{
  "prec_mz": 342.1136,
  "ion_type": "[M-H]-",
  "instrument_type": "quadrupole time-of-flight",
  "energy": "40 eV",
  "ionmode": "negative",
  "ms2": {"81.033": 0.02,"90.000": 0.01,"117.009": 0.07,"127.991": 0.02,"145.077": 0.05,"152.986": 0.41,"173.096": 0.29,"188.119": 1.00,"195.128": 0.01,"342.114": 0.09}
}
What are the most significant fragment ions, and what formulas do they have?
188.119 C11H14N3-, 152.986 C6H2ClN2O-, 117.009 C6HN2O-
The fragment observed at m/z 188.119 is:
C11H14N3-
From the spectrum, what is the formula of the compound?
C17H18ClN5O
Ring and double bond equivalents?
11
Which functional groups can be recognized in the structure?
amide; pyridine; pyrazole; aryl chloride
Assigned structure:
Cc1nn(C)c2nc(C(C)C)cc(C(=O)Nc3ccc(Cl)cn3)c12
